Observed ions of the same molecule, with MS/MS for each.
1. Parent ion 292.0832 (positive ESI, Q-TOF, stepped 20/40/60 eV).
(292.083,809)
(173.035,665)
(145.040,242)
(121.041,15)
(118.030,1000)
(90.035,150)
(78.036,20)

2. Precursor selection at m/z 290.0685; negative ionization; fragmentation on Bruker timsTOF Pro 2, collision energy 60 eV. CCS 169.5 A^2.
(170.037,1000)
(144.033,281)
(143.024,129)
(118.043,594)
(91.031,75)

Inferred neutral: 291.0759 from 292.0832 as [M+H]+; 291.0758 from 290.0685 as [M-H]-
- Anyone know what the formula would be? C15H9N5O2
- Which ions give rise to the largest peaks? from the [M+H]+ precursor, 145.040 C8H5N2O+
- Annotation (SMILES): O=c1[nH]cnc2cc(-c3nc(-c4ccccn4)no3)ccc12
